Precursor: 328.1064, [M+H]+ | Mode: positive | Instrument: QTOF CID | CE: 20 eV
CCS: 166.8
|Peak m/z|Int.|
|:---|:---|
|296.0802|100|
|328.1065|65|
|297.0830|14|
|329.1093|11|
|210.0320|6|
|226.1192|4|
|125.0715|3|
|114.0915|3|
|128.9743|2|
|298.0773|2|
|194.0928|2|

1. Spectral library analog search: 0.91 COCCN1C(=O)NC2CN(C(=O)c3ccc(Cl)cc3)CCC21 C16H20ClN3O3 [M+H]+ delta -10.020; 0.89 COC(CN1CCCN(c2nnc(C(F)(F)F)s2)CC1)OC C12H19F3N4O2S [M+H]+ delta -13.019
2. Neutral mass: 327.0986
3. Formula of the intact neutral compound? C14H18ClN3O4
4. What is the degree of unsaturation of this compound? 7
5. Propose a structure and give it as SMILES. COCCN1C(=O)NC2CN(C(=O)c3ccc(Cl)o3)CCC21
